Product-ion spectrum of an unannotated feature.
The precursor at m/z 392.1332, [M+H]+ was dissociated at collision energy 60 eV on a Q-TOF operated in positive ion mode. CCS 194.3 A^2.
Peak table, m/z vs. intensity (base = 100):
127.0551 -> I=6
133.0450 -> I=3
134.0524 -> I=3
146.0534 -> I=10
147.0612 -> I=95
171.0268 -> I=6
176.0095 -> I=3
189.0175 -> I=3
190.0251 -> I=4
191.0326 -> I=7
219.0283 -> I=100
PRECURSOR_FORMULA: C20H23FNO4S+. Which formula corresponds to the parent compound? C20H22FNO4S. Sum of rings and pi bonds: 10. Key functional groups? carboxylic acid, amide, benzene ring, thiophene, aryl fluoride. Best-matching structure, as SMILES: C1CC(N(CCC(=O)O)C(=O)c2cc(-c3ccc(F)cc3)c(C)s2)CCO1.
